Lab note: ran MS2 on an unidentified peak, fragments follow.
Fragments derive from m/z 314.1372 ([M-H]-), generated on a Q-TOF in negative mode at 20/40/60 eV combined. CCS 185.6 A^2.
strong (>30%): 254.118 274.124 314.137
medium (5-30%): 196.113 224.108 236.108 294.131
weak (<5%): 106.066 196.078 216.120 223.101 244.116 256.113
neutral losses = FH (hydrogen fluoride) to 294.131
formula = C16H20F3NO2
name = N-[4-(2-hydroxyethyl)phenyl]-2-(trifluoromethyl)cyclohexane-1-carboxamide
smiles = O=C(Nc1ccc(CCO)cc1)C1CCCCC1C(F)(F)F
